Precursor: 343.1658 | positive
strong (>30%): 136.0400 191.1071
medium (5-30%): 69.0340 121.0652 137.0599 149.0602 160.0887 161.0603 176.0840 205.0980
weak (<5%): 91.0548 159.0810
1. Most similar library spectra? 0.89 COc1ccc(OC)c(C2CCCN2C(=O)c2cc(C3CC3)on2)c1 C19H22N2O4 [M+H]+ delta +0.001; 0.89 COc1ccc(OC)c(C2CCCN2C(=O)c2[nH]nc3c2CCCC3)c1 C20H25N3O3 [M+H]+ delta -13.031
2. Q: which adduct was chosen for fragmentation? [M+NH4]+
3. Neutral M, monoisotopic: 325.1314
4. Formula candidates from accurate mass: C19H19NO4 (+1.7 ppm), C11H20F5NO4 (+2.2 ppm), C20H20FNS (+5.9 ppm), C9H18ClF2N9 (-6.8 ppm); 44 CHNOPSFCl formulas within 10 ppm
5. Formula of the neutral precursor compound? C19H19NO4
6. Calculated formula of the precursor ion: C19H23N2O4+
7. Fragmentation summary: 176.0840 C11H12O2+, 136.0400 C7H6NO2+, 121.0652 C8H9O+
8. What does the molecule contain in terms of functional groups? carboxylic acid, amide, benzene ring
9. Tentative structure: CC(C)Oc1ccc(C(=O)O)cc1NC(=O)C1Cc2ccccc21
10. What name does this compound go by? 3-{bicyclo[4.2.0]octa-1,3,5-triene-7-amido}-4-(propan-2-yloxy)benzoic acid
11. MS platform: Bruker timsTOF Pro 2
12. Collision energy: 40 eV
13. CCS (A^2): 184.0
